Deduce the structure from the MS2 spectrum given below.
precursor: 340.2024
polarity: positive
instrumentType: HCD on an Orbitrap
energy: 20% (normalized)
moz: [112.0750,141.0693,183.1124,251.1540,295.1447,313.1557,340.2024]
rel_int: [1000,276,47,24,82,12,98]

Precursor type [M+H]+; M(neutral) = 340.2024 - 1.0073 = 339.1951 Da.
14 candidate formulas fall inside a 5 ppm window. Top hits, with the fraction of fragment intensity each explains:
C20H25N3O2 +1.3 ppm, 99%
C10H23F2N9O2 +2.5 ppm, 99%
C10H26FN9OS -4.1 ppm, 98%
Parsimony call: C20H25N3O2 (+1.3 ppm, RDBE 10) beats C10H23F2N9O2, which covers the fragments equally but needs more heteroatom kinds.
Subformula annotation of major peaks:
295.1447 C18H19N2O2+, loss of dimethylamine or ethylamine (C2H7N)
183.1124 C9H15N2O2+, loss of C11H11N
141.0693 C11H9+, loss of C9H17N3O2
112.0750 C6H10NO+, loss of C14H16N2O
Solution: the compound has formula C20H25N3O2 and SMILES CN(C)C(=O)N1CCC(C(=O)NCc2cccc3ccccc23)CC1.
